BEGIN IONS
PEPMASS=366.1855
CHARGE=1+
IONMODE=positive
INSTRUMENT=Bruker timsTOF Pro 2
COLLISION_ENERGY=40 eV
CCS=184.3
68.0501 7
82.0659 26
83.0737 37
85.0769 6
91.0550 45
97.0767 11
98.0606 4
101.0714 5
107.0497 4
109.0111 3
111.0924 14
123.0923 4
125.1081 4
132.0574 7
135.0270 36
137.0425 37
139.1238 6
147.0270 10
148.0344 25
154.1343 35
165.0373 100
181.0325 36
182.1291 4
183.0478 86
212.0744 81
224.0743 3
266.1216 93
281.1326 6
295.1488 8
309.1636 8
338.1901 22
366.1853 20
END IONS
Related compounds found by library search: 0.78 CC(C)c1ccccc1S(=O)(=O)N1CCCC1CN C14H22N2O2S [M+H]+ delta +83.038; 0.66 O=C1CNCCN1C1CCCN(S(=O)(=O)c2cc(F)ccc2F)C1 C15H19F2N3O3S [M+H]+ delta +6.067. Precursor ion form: [M+H]+. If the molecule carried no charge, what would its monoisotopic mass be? 365.1773. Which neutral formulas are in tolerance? C15H28FN3O4S (-0.6 ppm), C18H27N3O3S (+2.5 ppm), C11H24FN9O2S (+6.7 ppm); 51 CHNOPSFCl formulas within 10 ppm. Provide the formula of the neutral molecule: C18H27N3O3S. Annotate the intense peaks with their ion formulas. 266.1216 C14H20NO2S+, 183.0478 C9H11O2S+, 165.0373 C9H9OS+. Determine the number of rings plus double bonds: 7. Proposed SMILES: C1CCC(N2CCNCC2=O)CN1S(=O)(=O)c1ccccc1C(C)C.
